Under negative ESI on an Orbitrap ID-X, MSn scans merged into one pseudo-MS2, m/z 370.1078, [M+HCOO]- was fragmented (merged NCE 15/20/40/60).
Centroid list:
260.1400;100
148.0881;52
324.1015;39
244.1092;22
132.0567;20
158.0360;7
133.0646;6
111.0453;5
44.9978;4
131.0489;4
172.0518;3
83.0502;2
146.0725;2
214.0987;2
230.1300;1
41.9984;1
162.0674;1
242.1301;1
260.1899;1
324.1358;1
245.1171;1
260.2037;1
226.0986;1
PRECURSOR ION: C15H20N3O6S-
FRAGMENTS: 324.1015 C14H18N3O4S-; 260.1400 C14H18N3O2-; 244.1092 C13H14N3O2-; 148.0881 C8H10N3-; 111.0453 C6H7O2-
NEUTRAL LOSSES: CH2O2 (formic acid from the adduct) to 324.1015
FORMULA: C14H19N3O4S
RDBE: 7
SMILES: CN1c2ccc(NC(=O)C3CCOCC3)cc2N(C)S1(=O)=O
